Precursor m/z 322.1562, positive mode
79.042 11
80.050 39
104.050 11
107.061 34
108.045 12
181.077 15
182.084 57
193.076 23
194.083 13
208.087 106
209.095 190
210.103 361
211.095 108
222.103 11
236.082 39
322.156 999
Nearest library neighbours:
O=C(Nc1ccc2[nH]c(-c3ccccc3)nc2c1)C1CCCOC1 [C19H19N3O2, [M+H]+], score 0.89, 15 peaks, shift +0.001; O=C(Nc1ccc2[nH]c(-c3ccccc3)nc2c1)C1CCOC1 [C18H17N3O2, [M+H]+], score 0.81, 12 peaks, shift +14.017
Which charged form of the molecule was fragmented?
[M+H]+
Neutral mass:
321.1477
Which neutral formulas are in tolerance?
C13H21F2N3O4 (-3.4 ppm), C19H19N3O2 (+3.7 ppm), C14H20ClN7 (+6.4 ppm), C8H21F2N5O6 (+9.1 ppm); 33 CHNOPSFCl formulas within 10 ppm
Determine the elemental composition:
C19H19N3O2
What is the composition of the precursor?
C19H20N3O2+
From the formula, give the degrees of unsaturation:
12
Structural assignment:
O=C(Nc1ccc2[nH]c(-c3ccccc3)nc2c1)C1CCOCC1
Which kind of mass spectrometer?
Bruker timsTOF Pro 2
Collision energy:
20/40/60 eV combined
